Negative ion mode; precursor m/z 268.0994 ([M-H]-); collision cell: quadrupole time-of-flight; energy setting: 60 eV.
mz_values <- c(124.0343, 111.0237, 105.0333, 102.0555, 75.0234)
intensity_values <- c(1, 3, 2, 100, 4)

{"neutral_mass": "269.1063", "formula": "C13H16FNO4", "smiles": "COc1ccc(CC(=O)NC(C)(C)C(=O)O)cc1F"}
